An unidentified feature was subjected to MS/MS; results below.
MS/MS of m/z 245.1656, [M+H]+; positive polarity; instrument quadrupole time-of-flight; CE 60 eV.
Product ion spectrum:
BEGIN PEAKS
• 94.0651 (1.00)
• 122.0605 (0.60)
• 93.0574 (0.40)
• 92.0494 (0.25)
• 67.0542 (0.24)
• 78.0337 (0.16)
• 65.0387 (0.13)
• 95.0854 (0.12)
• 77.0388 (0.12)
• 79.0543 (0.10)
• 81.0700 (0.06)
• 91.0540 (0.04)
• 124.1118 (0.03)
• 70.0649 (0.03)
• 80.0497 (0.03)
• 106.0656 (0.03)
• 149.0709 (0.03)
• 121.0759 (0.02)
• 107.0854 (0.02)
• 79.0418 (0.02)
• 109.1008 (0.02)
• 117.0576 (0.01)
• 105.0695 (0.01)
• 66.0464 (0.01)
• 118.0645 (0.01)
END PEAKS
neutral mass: 244.1576
precursor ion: C15H21N2O+
fragments: 122.0605 C7H8NO+; 95.0854 C7H11+; 94.0651 C6H8N+; 93.0574 C6H7N+; 92.0494 C6H6N+; 78.0337 C5H4N+; 67.0542 C5H7+; 65.0387 C5H5+
formula: C15H20N2O
rdbe: 7
groups: amide, pyridine, pyrrolidine
smiles: Cc1cncc(C(=O)N2CC3CCCCC3C2)c1
